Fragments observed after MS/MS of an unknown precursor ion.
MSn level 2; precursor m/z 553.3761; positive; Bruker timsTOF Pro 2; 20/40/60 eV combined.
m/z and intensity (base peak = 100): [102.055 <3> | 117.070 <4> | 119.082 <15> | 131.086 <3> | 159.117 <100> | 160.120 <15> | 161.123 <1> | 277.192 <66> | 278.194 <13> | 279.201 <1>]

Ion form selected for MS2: [2M+H]+. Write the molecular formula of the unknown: C16H24N2O2. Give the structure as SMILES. COC(CN)C(=O)NC(C)c1ccc2c(c1)CCCC2.
